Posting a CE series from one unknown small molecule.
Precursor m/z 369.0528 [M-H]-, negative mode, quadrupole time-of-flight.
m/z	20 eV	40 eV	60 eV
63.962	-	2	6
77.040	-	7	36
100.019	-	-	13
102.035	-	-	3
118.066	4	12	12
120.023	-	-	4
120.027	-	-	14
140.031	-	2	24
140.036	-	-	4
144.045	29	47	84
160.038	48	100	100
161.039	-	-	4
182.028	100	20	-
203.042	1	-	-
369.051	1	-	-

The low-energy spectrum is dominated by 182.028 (C8H8NO2S-), the high-energy spectrum by 160.038 (C7H5F3N-).
Main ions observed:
182.028 C8H8NO2S-; 160.038 C7H5F3N-; 144.045 C9H6NO-; 140.031 C7H4F2N-; 118.066 C8H8N-; 100.019 C7H2N-; 77.040 C6H5-
Molecular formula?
C16H13F3N2O3S
2D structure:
O=C(Nc1ccc(C(F)(F)F)cc1)NC1CS(=O)(=O)c2ccccc21
